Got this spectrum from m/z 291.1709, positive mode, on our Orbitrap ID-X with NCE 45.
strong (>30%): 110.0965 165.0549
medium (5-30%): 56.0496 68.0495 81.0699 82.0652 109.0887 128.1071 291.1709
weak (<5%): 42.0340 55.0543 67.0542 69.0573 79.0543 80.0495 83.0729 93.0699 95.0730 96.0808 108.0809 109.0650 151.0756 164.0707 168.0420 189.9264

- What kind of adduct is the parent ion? [M+H]+
- Proposed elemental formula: C16H22N2O3
- Candidate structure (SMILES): COc1ccc(OC)c(C(=O)NC2CN3CCC2CC3)c1
